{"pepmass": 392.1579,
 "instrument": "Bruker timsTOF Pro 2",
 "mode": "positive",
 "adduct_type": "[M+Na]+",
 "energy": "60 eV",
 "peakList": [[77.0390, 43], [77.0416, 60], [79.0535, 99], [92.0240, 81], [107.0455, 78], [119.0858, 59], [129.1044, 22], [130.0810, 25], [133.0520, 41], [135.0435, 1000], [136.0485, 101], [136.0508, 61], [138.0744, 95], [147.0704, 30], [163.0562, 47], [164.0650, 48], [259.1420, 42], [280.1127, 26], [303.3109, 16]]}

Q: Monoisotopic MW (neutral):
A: 369.1689
Q: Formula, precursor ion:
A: C20H23N3NaO4+
Q: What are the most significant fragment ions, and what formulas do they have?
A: 136.0508 C6H6N3O+; 135.0435 C8H7O2+; 79.0535 C6H7+
Q: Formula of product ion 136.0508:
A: C6H6N3O+
Q: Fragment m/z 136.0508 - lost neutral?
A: C14H17NaO3
Q: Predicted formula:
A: C20H23N3O4
Q: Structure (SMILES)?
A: CCN(CC(=O)Nc1ccccc1)CC(=O)Nc1ccc2c(c1)OCCO2
